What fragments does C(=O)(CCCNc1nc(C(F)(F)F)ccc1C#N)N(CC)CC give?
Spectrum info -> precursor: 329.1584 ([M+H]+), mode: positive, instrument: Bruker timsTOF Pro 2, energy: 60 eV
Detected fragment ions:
72.044=100  74.097=18  100.076=75  142.123=79  153.027=15  168.037=25  180.037=28  200.044=16
